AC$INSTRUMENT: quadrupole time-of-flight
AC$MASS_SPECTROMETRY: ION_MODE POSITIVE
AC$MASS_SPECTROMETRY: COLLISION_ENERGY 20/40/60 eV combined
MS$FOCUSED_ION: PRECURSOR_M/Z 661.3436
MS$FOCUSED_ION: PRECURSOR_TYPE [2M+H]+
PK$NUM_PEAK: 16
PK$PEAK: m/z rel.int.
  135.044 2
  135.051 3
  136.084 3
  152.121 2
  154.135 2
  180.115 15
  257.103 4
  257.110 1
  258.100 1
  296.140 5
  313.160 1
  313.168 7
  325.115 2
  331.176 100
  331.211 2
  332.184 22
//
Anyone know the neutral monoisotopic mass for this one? 330.1692
Write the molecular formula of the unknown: C17H22N4O3
Assign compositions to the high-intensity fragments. 331.176 C17H23N4O3+; 296.140 C17H18N3O2+; 257.103 C13H13N4O2+; 180.115 C9H14N3O+
Double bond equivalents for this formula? 9
Detected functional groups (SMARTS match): carboxylic acid; urea; benzene ring; pyrazole
SMILES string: Cc1c(NC(=O)NCc2cccc(C(=O)O)c2)cnn1CC(C)C
